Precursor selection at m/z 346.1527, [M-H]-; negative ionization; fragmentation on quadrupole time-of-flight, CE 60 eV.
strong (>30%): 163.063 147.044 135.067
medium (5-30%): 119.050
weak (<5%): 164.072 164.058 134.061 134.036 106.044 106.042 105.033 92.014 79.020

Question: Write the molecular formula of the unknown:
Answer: C16H21N5O4
Question: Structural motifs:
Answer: alcohol, urea, furan
Question: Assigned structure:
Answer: O=C(NCc1nc(-c2ccco2)n[nH]1)NC1CC(O)C12CCOCC2
